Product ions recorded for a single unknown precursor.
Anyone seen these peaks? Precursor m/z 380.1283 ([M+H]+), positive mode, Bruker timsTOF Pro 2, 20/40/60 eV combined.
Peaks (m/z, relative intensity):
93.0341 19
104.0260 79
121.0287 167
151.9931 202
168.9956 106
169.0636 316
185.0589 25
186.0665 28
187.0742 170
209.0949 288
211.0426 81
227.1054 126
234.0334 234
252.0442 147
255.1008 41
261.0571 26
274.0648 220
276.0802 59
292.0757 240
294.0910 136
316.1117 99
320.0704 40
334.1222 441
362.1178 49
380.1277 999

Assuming [M+H]+, what neutral mass results? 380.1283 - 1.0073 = 379.1210 Da.
Note: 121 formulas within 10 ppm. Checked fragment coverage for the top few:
C16H19FN5O3P +0.2 ppm, 94%
C15H26NO6PS -2.2 ppm, 97%
C17H21N3O5S +2.2 ppm, 100%
The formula C17H21N3O5S best accounts for the observed fragments, at +2.2 ppm and RDBE 9.
Interpretation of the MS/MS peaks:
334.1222 C16H20N3O3S+, loss of formic acid (or H2O + CO) (CH2O2)
294.0910 C13H16N3O3S+, loss of C4H6O2
292.0757 C13H14N3O3S+, loss of C4H8O2
274.0648 C13H12N3O2S+, loss of C4H10O3
252.0442 C10H10N3O3S+, loss of C7H12O2
234.0334 C10H8N3O2S+, loss of C7H14O3
168.9956 C7H5O3S+, loss of C10H17N3O2
Substructures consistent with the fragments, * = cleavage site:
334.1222 *C(C)(C)n1ccc(NC(=O)c2ccc(S(=O)(=O)C(C)C)cc2)n1
294.0910 *n1ccc(NC(=O)c2ccc(S(=O)(=O)C(C)C)cc2)n1
292.0757 *n1ccc(NC(=O)c2ccc(S(=O)(=O)C(C)C)cc2)n1
252.0442 *n1ccc(NC(=O)c2ccc(S(*)(=O)=O)cc2)n1
The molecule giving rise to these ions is CC(C)S(=O)(=O)c1ccc(C(=O)Nc2ccn(C(C)(C)C(=O)O)n2)cc1 (C17H21N3O5S).
